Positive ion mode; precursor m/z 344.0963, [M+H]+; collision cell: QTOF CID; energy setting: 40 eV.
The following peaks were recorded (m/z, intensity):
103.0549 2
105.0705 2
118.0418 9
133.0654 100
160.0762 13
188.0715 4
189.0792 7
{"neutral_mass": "343.0878", "precursor_ion": "C18H18NO4S+", "fragments": "189.0792 C11H11NO2+, 188.0715 C11H10NO2+, 160.0762 C10H10NO+", "formula": "C18H17NO4S", "rdbe": "11", "groups": "methoxy, benzene ring", "name": "2-(4-methoxyphenyl)-4-[(4-methylbenzenesulfonyl)methyl]-1,3-oxazole", "smiles": "COc1ccc(-c2nc(CS(=O)(=O)c3ccc(C)cc3)co2)cc1"}
